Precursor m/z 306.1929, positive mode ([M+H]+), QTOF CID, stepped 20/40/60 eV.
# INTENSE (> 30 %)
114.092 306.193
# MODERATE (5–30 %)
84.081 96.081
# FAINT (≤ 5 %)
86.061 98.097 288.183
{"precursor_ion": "C15H24N5O2+", "fragments": "288.183 C15H22N5O+; 114.092 C6H12NO+; 96.081 C6H10N+; 84.081 C5H10N+", "formula": "C15H23N5O2", "rdbe": "7", "smiles": "O=C(CN1CCCC(O)C1)N1CCN(c2cnccn2)CC1"}
